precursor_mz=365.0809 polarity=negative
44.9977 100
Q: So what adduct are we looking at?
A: [M+HCOO]-
Q: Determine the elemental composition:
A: C18H13ClN4
Q: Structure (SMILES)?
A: Cc1nnc(-c2ccc(Cl)cc2)c2cn(-c3ccccc3)nc12
Q: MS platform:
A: Orbitrap ID-X
Q: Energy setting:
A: NCE 60
